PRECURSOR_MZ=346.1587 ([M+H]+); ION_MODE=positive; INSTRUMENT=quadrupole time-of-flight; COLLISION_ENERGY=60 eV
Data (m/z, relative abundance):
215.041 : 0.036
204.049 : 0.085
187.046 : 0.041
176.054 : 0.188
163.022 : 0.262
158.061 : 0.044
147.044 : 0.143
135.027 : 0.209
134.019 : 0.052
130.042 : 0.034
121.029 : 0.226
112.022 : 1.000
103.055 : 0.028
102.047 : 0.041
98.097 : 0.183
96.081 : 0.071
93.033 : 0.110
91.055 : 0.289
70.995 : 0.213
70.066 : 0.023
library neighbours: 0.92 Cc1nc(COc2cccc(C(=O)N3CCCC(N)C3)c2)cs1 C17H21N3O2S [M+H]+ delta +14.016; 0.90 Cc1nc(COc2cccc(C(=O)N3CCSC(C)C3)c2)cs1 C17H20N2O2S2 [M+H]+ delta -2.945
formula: C18H23N3O2S
fragments: 121.029 C7H5O2+; 112.022 C5H6NS+; 91.055 C7H7+
smiles: Cc1nc(COc2cccc(C(=O)NC3CCN(C)CC3)c2)cs1
